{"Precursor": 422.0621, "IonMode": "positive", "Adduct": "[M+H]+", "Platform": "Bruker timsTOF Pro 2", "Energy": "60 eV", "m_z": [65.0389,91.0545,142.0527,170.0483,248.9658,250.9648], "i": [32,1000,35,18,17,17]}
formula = C20H16BrN5O
fragments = 142.0527 C9H6N2+, 91.0545 C7H7+
groups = amide; benzene ring; pyrazole; aryl bromide
smiles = c1ccccc1Cn1cc(NC(=O)c2cnn(-c3ccc(Br)cc3)c2)cn1
